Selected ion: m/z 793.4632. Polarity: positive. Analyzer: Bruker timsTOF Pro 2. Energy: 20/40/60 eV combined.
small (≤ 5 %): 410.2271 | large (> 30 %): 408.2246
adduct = [2M+Na]+
formula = C22H31N3O3
precursor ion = C44H62N6NaO6+
